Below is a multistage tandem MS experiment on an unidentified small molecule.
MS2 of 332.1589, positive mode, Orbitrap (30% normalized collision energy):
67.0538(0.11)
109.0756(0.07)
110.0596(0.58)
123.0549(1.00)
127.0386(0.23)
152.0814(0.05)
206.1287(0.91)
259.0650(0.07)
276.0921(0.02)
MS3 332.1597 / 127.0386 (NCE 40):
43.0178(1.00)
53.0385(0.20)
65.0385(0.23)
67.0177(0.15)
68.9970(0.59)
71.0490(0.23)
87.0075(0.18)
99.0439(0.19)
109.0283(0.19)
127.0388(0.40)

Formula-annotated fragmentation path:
C17H22N3O4+, minus C11H15N3O gives C6H7O3+
Question: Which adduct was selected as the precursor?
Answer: [M+H]+
Question: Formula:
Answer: C17H21N3O4
Question: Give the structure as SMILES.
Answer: Cc1cc(C(=O)N2CCC(Oc3cc(C)oc(=O)c3)CC2)n(C)n1
